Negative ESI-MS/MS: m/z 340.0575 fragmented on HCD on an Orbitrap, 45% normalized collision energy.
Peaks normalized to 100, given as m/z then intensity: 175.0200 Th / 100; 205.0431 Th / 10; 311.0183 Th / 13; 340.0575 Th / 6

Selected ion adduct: [M-H]-. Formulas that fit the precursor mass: C17H15N3OS2 (-2.6 ppm), C11H14F3N3O4S (-2.7 ppm), C17H7N7O2 (-3.9 ppm), C10H12F4N5O2P (-5.0 ppm); 51 CHNOPSFCl formulas within 5 ppm. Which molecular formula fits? C17H15N3OS2. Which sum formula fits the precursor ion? C17H14N3OS2-. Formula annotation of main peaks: 311.0183 C15H9N3OS2-, 205.0431 C10H9N2OS-. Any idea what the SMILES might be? N(C(=O)c1ccc(SCC)cc1)c1nc(-c2cccnc2)cs1. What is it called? 4-(ethylthio)-N-(4-(pyridin-3-yl)thiazol-2-yl)benzamide.
